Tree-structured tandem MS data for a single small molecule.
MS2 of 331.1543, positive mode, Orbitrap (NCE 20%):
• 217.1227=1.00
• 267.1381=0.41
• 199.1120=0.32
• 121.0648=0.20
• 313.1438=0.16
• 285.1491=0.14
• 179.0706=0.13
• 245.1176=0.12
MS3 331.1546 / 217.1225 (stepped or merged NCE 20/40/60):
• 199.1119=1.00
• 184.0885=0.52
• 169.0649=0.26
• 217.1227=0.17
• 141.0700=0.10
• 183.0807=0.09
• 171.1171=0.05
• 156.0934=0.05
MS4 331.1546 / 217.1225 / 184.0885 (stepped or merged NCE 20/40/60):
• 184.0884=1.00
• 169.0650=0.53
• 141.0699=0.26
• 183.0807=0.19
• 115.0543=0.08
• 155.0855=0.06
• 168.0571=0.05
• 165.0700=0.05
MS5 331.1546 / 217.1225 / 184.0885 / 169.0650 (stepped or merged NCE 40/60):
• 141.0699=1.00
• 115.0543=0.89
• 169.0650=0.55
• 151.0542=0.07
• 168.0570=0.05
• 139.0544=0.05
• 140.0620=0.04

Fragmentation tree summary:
C19H23O5+, minus C5H6O3 gives C14H17O2+, minus CH5O gives C13H12O+, minus CH3 gives C12H9O+
ADDUCT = [M+H]+
FORMULA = C19H22O5
NP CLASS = Terpenoids; Diterpenoids; Colensane and Clerodane diterpenoids
SMILES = CC1=CC(=O)CC2C1(O)CCC(C)C21CC(c2ccoc2)OC1=O
NAME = 5'-(furan-3-yl)-4a-hydroxy-4,7-dimethylspiro[5,6,7,8a-tetrahydro-1H-naphthalene-8,3'-oxolane]-2,2'-dione
